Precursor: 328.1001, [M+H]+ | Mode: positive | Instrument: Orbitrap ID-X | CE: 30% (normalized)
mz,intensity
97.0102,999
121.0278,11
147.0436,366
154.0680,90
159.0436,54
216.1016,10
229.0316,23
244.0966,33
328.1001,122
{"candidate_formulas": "C18H17NO3S (-0.3 ppm), C10H19ClFN5O2S (-1.2 ppm), C10H21N3O5S2 (+1.7 ppm); 32 CHNOPSFCl formulas within 5 ppm", "formula": "C18H17NO3S", "smiles": "C(=O)(c1cc(=O)c2ccccc2o1)N(CCC)Cc1ccsc1"}
